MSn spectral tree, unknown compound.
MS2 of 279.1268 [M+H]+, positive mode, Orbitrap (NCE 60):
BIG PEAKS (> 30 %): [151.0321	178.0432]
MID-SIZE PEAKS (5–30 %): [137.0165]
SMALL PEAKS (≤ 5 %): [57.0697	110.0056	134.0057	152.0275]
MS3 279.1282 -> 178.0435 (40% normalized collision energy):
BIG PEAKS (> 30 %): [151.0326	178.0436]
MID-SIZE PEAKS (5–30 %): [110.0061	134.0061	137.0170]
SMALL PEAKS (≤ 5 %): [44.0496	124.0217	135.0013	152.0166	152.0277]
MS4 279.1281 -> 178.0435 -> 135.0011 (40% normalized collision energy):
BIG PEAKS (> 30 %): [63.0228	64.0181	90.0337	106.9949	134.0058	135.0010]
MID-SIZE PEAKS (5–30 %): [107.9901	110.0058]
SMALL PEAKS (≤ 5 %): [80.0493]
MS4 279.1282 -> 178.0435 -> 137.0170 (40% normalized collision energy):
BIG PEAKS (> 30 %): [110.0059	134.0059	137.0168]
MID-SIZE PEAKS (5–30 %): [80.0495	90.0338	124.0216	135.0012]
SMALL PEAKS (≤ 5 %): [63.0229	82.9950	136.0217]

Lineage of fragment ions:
C13H19N4OS+ -(C5H11NO)-> C8H8N3S+ -(C2H5N)-> C6H3N2S+
C13H19N4OS+ -(C5H11NO)-> C8H8N3S+ -(C2H3N)-> C6H5N2S+
{"formula": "C13H18N4OS", "smiles": "CC(Nc1ncnc2ccsc12)C(=O)NC(C)(C)C"}
